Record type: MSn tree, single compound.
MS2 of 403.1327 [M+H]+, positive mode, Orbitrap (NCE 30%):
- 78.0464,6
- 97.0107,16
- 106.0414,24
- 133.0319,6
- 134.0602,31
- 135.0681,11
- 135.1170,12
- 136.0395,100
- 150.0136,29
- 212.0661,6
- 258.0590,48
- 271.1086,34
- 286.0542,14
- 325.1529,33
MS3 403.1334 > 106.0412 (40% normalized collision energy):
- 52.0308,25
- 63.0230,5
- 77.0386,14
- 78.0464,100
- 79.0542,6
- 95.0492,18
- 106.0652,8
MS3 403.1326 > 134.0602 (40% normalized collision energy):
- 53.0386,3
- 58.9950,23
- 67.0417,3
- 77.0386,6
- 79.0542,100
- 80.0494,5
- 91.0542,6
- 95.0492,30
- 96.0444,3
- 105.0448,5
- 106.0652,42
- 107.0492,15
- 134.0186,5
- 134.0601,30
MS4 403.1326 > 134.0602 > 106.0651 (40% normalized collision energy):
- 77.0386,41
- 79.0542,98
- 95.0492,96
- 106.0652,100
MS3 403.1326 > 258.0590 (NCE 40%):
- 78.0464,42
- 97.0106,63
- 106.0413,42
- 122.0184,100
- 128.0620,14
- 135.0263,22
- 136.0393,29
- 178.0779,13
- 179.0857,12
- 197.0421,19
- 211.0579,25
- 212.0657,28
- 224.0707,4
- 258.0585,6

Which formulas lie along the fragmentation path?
C20H23N2O5S+ -(C13H17N2O4S)-> C7H6O+
C20H23N2O5S+ -(C12H15NO4S)-> C8H8NO+ -(CO)-> C7H8N+
C20H23N2O5S+ -(C6H11NO3)-> C14H12NO2S+
Question: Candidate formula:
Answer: C20H22N2O5S
Question: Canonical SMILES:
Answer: CCOC(=O)C1CSC(Cc2ccc(OCc3ccc([N+](=O)[O-])cc3)cc2)N1
